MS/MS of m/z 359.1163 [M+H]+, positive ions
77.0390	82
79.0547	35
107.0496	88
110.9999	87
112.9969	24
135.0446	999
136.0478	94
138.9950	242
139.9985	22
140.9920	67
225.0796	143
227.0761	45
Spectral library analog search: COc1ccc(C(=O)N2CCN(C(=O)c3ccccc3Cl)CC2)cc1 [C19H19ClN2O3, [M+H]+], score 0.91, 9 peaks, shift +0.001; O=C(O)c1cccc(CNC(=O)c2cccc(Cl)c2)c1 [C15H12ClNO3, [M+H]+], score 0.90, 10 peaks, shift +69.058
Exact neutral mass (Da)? 358.1084
Q: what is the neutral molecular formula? C19H19ClN2O3
Annotated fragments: 225.0796 C11H14ClN2O+, 138.9950 C7H4ClO+, 135.0446 C8H7O2+, 110.9999 C6H4Cl+, 107.0496 C7H7O+
Which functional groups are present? amide, phenol, benzene ring, piperazine, aryl chloride
Name: 2-[4-(4-chlorobenzoyl)piperazine-1-carbonyl]-5-methylphenol
Elucidated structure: Cc1ccc(C(=O)N2CCN(C(=O)c3ccc(Cl)cc3)CC2)c(O)c1
Instrument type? Bruker timsTOF Pro 2
Which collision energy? stepped 20/40/60 eV
Collision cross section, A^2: 190.1
